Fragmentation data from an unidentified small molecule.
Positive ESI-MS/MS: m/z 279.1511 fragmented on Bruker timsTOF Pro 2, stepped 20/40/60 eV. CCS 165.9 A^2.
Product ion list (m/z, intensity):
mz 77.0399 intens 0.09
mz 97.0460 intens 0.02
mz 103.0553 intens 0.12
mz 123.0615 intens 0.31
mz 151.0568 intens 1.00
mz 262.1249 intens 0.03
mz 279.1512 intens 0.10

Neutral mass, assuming [M+H]+: 279.1511 - 1.0073 = 278.1438 Da.
Mass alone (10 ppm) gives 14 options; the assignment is C15H19FN2O2, error +2.8 ppm, RDBE 7.
The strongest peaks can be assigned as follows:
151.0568 C9H8FO+, loss of C6H12N2O
123.0615 C8H8F+, loss of C7H12N2O2
Substructure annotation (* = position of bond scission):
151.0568 *C(=O)c1cc(C)c(F)c(C)c1
123.0615 *c1cc(C)c(F)c(C)c1
The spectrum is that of (3S,4S)-1-(4-fluoro-3,5-dimethylbenzoyl)-4-methylpyrrolidine-3-carboxamide, C15H19FN2O2, SMILES Cc1cc(C(=O)N2CC(C)C(C(N)=O)C2)cc(C)c1F.
